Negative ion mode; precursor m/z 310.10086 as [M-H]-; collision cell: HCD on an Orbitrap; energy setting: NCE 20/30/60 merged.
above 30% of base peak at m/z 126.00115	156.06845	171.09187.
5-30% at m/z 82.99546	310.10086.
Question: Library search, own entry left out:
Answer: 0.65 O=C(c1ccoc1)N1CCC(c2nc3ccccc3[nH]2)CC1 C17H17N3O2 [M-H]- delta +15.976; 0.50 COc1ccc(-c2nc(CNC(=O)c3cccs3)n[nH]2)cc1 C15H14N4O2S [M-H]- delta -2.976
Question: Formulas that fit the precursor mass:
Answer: C12H17F4N3S (+0.7 ppm), C10H14FN9S (+1.4 ppm), C17H17N3OS (-3.5 ppm), C11H16F3N3O4 (-3.7 ppm); 22 CHNOPSFCl formulas within 5 ppm
Question: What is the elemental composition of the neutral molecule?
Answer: C17H17N3OS
Question: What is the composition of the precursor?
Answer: C17H16N3OS-
Question: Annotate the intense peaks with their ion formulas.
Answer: 171.09187 C11H11N2-, 156.06845 C10H8N2-, 126.00115 C5H4NOS-, 82.99546 C4H3S-
Question: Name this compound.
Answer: N-{2-[4-(1-methyl-1H-pyrazol-5-yl)phenyl]ethyl}thiophene-3-carboxamide
Question: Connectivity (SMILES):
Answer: Cn1nccc1-c1ccc(CCNC(=O)c2ccsc2)cc1
